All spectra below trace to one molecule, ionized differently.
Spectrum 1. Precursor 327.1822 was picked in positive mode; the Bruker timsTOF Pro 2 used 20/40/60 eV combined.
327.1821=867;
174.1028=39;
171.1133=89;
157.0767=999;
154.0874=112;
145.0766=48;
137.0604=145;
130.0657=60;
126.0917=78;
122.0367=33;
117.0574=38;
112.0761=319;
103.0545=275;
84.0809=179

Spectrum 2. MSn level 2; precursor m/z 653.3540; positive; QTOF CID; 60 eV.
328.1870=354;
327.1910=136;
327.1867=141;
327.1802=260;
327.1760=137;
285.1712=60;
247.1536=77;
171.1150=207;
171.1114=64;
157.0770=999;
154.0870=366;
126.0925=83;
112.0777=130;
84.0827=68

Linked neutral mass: 326.1749 from 327.1822 as [M+H]+, 326.1734 from 653.3540 as [2M+H]+
Formula: C18H22N4O2
Fragments: from the [2M+H]+ precursor, 327.1802 C18H23N4O2+; 157.0770 C10H9N2+; 154.0870 C8H12NO2+; 126.0925 C7H12NO+; 84.0827 C5H10N+
Smiles: CC(=O)N1CCCC(C(=O)NCc2ncc(-c3ccccc3)[nH]2)C1
